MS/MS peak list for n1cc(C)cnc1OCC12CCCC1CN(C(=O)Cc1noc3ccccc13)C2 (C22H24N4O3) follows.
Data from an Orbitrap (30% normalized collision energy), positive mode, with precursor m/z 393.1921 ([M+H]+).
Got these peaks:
strong (>30%): 124.1118 283.1449 111.0550 107.0852
medium (5-30%): 177.0659
weak (<5%): 393.1930 160.0391 189.0659 79.0539 234.1606
